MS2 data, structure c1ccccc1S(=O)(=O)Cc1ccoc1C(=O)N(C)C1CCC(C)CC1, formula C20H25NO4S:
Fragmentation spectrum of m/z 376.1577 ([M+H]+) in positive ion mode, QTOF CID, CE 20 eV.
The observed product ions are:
Major [above 30% of base peak]: 280.064; 376.159
Moderate [5-30%]: 138.056; 223.043; 234.150
Minor [below 5%]: 154.051; 249.022
CCS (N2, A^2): 189.1
